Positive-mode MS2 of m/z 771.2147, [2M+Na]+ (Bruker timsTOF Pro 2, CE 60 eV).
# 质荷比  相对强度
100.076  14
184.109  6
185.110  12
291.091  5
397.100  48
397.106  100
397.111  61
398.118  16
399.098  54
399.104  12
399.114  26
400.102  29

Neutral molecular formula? C18H19ClN4O3
Determine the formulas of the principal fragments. 100.076 C5H10NO+
Compound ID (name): 2-(6-chloro-1H-indol-3-yl)-1-[(2R,4R)-4-methoxy-2-(5-methyl-1,3,4-oxadiazol-2-yl)pyrrolidin-1-yl]ethan-1-one
Proposed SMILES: O(C)C1CC(c2nnc(C)o2)N(C(=O)Cc2c[nH]c3cc(Cl)ccc23)C1
